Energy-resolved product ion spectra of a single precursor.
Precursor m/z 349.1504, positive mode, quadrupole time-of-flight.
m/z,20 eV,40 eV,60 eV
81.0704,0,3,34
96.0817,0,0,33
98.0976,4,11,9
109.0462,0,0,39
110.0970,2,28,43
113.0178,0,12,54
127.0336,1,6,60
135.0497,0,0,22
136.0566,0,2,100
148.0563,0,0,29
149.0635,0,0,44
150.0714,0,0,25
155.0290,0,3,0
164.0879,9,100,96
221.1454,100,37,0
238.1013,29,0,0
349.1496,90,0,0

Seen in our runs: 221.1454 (C13H18FN2+) tops the low-energy scan, 136.0566 (C8H7FN+) tops the high-energy scan.
{"adduct": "[M+H]+", "fragments": "238.1013 C11H16N3OS+; 221.1454 C13H18FN2+; 164.0879 C10H11FN+; 150.0714 C9H9FN+; 149.0635 C9H8FN+; 148.0563 C9H7FN+; 136.0566 C8H7FN+; 110.0970 C7H12N+", "formula": "C17H21FN4OS", "smiles": "CC(C(=O)Nc1nccs1)N1CCC(Nc2ccc(F)cc2)CC1", "name": "2-{4-[(4-fluorophenyl)amino]piperidin-1-yl}-N-(1,3-thiazol-2-yl)propanamide"}
